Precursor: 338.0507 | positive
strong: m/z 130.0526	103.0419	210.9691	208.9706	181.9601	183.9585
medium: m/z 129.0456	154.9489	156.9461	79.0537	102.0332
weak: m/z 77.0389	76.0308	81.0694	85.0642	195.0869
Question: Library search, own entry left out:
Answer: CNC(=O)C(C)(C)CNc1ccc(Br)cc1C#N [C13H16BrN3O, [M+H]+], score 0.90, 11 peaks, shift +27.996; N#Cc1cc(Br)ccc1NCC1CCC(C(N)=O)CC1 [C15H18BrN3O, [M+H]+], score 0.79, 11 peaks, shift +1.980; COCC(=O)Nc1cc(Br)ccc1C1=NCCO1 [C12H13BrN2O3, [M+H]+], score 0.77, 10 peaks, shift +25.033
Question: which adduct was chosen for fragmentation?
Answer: [M+H]+
Question: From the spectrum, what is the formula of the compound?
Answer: C14H16BrN3O2
Question: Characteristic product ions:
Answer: 77.0389 = phenyl
Question: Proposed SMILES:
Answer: N#Cc1cc(Br)ccc1NCC1(C(N)=O)CCOCC1
Question: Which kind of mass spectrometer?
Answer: Bruker timsTOF Pro 2
Question: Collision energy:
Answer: 60 eV
Question: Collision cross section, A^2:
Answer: 168.6
